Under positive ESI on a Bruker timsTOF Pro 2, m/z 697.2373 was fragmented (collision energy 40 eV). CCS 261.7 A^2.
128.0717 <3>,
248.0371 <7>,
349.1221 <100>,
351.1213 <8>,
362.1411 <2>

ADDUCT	[2M+H]+
FORMULA	C17H20N2O4S
PRECURSOR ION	C34H41N4O8S2+
SMILES	Cc1ccc(S(=O)(=O)n2ccc(C(=O)N3CCC(CO)C3)c2)cc1
